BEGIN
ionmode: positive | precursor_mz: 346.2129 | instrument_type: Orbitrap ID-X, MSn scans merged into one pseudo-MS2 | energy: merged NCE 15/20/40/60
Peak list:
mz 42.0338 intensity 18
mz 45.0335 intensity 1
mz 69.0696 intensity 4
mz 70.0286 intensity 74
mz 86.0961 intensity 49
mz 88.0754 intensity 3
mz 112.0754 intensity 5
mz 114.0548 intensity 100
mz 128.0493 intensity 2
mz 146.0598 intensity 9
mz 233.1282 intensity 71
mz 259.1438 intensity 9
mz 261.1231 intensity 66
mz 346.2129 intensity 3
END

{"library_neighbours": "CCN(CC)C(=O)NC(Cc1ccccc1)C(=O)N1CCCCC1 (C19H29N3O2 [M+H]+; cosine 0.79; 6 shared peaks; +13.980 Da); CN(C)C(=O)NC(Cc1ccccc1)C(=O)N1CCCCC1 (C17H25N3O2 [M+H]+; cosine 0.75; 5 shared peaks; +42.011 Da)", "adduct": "[M+H]+", "neutral_mass": "345.2052", "formula": "C19H27N3O3", "precursor_ion": "C19H28N3O3+", "groups": "amide; urea; benzene ring; piperidine; morpholine", "smiles": "N1(C(=O)C(Cc2ccccc2)NC(=O)N2CCOCC2)CCCCC1"}
